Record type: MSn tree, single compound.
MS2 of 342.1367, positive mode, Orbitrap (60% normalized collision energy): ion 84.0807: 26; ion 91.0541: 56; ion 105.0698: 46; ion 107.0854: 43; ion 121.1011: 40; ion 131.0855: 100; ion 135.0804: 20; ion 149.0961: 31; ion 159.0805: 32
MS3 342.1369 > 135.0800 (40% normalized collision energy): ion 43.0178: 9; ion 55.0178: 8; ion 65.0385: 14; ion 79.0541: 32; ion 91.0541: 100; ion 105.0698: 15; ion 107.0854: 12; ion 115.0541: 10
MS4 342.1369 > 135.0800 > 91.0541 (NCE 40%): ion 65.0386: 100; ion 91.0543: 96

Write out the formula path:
C16H24NO5S+ -(C7H13NO4S)-> C9H11O+ -(C2H4O)-> C7H7+
{"adduct": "[M+H]+", "formula": "C16H23NO5S", "name": "2-{2,4,6-trimethyl-3-[methyl(oxolan-3-yl)sulfamoyl]phenyl}acetic acid", "smiles": "Cc1cc(C)c(S(=O)(=O)N(C)C2CCOC2)c(C)c1CC(=O)O"}
